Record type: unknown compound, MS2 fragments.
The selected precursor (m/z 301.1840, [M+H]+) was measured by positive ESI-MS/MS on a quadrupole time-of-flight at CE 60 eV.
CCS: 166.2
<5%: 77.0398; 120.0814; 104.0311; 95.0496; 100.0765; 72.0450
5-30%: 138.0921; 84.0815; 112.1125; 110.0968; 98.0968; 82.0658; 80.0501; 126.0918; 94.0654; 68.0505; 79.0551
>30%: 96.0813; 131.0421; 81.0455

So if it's [M+H]+, the molecule itself is 301.1840 - 1.0073 = 300.1767 Da.
10 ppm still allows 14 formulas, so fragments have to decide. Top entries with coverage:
C16H26ClFN2 -0.4 ppm, 47%
C9H20N10O2 -1.2 ppm, 55%
C14H22F2N4O +1.9 ppm, 77%
C14H25FN4S -5.6 ppm, 47%
C17H21FN4 +5.7 ppm, 47%
Most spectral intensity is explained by C14H22F2N4O; it sits at +1.9 ppm with RDBE 5.
Main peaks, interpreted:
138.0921 C8H12NO+, loss of C6H11F2N3
131.0421 C5H5F2N2+, loss of C9H18N2O
126.0918 C7H12NO+, loss of C7H11F2N3
112.1125 C7H14N+, loss of C7H9F2N3O
110.0968 C7H12N+, loss of C7H11F2N3O
98.0968 C6H12N+, loss of C8H11F2N3O
96.0813 C6H10N+, loss of C8H13F2N3O
84.0815 C5H10N+, loss of C9H13F2N3O; tetrahydropyridinium (piperidine type)
82.0658 C5H8N+, loss of C9H15F2N3O
Substructures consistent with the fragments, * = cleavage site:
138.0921 *CN1CCCCC1CC(*)=O
131.0421 *Cc1nccn1C(F)F
112.1125 *CC1CCCCN1C*
110.0968 *CC1CCCCN1C*
These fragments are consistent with 2-(1-{[1-(difluoromethyl)-1H-imidazol-2-yl]methyl}piperidin-2-yl)-N-ethylacetamide, C14H22F2N4O (CCNC(=O)CC1CCCCN1Cc1nccn1C(F)F).
